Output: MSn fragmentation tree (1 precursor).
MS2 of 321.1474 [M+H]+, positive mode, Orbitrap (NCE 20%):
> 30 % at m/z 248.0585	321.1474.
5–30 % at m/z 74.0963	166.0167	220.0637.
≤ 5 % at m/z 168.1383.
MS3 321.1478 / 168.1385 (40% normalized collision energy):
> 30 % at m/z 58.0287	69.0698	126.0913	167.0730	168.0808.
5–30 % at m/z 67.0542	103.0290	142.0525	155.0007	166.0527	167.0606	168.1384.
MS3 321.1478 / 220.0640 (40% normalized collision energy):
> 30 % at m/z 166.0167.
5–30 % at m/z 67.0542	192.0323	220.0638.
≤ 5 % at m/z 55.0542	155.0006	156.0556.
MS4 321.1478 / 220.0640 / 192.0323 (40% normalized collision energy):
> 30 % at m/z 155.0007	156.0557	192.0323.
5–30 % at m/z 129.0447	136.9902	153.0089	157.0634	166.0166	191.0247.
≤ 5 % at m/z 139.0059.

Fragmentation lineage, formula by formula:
C16H22ClN4O+, minus C6H4ClN3 gives C10H18NO+
C16H22ClN4O+, minus C5H11NO gives C11H11ClN3+, minus C2H4 gives C9H7ClN3+
Q: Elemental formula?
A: C16H21ClN4O
Q: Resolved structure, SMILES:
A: CC(C)N(C)C(=O)C1CCN(c2ncc(C#N)cc2Cl)CC1
